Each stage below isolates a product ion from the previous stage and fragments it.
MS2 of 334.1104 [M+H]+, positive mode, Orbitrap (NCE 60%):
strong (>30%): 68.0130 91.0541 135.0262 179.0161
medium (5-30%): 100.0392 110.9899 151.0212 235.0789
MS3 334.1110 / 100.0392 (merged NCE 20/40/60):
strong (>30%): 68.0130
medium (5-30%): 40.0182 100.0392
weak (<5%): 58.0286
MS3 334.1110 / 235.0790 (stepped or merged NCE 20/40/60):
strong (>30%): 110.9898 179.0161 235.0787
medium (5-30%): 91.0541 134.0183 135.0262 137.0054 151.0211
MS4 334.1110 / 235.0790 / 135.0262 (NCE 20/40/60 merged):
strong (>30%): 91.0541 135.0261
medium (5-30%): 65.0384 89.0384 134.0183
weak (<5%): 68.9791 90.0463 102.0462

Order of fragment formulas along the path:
C17H20NO4S+, minus C13H14O2S gives C4H6NO2+
C17H20NO4S+, minus C4H5NO2 gives C13H15O2S+, minus C5H8O2 gives C8H7S+
formula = C17H19NO4S
smiles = C1C(=O)C2=C(CC1(C)C)OC(N)=C(C(=O)OC)C2c1cccs1
